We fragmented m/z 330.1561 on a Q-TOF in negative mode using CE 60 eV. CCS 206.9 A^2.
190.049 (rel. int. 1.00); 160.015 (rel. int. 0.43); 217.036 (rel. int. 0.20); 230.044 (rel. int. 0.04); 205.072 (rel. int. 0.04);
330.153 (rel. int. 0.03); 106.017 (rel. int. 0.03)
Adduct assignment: [M-H]-. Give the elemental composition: C16H21N5O3. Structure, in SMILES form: Cn1c(=O)c2cc(NC(=O)CCC3CCNC3)cnc2n(C)c1=O. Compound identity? N-{1,3-dimethyl-2,4-dioxo-1H,2H,3H,4H-pyrido[2,3-d]pyrimidin-6-yl}-3-(pyrrolidin-3-yl)propanamide.
